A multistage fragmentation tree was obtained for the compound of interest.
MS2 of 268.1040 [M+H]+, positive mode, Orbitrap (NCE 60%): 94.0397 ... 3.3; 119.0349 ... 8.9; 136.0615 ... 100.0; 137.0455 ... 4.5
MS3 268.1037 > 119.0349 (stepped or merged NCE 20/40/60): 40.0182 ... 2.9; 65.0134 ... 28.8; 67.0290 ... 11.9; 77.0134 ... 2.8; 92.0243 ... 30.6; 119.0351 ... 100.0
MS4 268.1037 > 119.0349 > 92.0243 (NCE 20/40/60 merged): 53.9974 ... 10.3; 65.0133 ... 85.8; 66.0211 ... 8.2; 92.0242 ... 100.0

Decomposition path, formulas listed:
C10H14N5O4+ -(C5H11NO4)-> C5H3N4+ -(CHN)-> C4H2N3+
Which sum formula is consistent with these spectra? C10H13N5O4. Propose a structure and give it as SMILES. Nc1ncnc2c1ncn2C1OC(CO)C(O)C1O. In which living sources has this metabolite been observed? Crocus sativus, Ophiocordyceps sinensis, among others.
